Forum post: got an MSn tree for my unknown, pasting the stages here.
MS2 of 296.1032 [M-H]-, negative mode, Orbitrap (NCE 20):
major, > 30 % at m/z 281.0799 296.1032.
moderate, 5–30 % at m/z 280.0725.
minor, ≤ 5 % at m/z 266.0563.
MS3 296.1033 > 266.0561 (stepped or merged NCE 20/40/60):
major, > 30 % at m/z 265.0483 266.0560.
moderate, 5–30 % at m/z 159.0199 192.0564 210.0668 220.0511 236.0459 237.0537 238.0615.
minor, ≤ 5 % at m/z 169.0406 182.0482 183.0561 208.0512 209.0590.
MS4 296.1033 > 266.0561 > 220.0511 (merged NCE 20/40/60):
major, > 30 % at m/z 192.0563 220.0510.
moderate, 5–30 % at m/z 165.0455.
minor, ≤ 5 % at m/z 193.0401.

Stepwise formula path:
C16H14N3O3- -(C2H6)-> C14H8N3O3- -(CH2O2)-> C13H6N3O-
What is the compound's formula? C16H15N3O3
Can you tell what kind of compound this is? Diazanaphthalenes / Benzodiazines
Propose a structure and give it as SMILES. COc1cc2ncnc(Nc3cccc(O)c3)c2cc1OC
Name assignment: whi-p180
